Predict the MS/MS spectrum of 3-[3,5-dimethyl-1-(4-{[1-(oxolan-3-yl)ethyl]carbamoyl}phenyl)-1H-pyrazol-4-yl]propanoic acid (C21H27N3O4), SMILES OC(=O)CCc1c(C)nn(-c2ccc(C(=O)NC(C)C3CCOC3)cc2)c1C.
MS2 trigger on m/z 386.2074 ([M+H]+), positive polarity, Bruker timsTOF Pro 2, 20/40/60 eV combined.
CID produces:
[144.081, 0.03] (C10H10N+), [170.075, 0.03] (C12H10O+), [183.092, 0.03] (C12H11N2+), [184.100, 0.08] (C12H12N2+), [185.108, 0.04] (C12H13N2+), [211.088, 0.03] (C13H11N2O+), [228.114, 0.09] (C13H14N3O+), [244.121, 0.03] (C14H16N2O2+), [271.109, 0.45] (C15H15N2O3+), [288.135, 0.03] (C15H18N3O3+), [326.187, 0.20] (C19H24N3O2+), [386.210, 1.00] (C21H28N3O4+)
Ion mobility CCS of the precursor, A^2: 206.4
